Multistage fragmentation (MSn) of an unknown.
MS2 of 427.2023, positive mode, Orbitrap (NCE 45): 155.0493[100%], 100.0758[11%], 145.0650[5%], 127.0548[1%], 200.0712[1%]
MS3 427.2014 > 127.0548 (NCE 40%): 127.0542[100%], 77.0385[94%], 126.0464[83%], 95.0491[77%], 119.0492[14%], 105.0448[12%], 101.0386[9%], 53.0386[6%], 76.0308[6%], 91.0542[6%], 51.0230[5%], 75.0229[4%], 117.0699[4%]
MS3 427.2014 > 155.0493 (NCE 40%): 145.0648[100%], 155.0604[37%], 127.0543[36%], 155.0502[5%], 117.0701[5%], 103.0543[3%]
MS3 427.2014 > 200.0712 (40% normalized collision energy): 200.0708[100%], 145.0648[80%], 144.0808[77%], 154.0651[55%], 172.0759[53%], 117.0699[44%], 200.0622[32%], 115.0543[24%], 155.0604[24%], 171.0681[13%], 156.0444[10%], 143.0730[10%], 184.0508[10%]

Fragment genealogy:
C27H27N2O3+ -(C17H20N2O3)-> C10H7+
C27H27N2O3+ -(C16H20N2O2)-> C11H7O+
C27H27N2O3+ -(C15H17NO)-> C12H10NO2+
1. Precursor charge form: [M+H]+
2. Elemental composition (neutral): C27H26N2O3
3. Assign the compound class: Indoles and derivatives / Naphthoylindoles
4. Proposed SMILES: Cc1c(C(=O)c2cccc3ccccc23)c2cccc3c2n1C(CN1CCOCC1)CO3
